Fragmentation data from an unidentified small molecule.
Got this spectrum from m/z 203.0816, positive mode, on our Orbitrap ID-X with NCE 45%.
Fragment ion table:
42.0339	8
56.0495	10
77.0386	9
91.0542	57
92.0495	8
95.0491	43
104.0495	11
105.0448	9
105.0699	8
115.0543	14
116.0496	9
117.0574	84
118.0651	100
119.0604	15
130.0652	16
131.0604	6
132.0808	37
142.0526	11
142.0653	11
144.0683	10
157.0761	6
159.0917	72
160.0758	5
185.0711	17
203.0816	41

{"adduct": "[M+H]+", "formula": "C11H10N2O2", "smiles": "c1(-n2ncc(C(=O)O)c2C)ccccc1"}
